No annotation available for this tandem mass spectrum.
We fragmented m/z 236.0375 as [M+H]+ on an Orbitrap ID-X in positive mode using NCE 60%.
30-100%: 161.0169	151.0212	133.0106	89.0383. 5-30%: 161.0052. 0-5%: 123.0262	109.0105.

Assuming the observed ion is [M+H]+, M is 236.0375 - 1.0073 = 235.0302 Da.
Formula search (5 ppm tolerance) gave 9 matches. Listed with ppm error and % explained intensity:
C11H9NO3S -0.4 ppm, 72%
C5H8F3NO6 -0.6 ppm, 25%
C6H10ClN5OS +3.3 ppm, 33%
Note: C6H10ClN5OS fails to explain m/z 133.0106, but C11H9NO3S accounts for it as C8H5S+.
We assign C11H9NO3S, which fits the MS/MS peaks best (-0.4 ppm; RDBE = 8).
Formulas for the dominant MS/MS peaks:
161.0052 C9H5OS+, loss of glycine (C2H5NO2)
133.0106 C8H5S+, loss of C3H5NO3
Bond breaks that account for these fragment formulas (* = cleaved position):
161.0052 *C(=O)c1ccc2sccc2c1
133.0106 *c1ccc2sccc2c1
Formula C11H9NO3S - structure O=C(O)CNC(=O)c1ccc2sccc2c1.
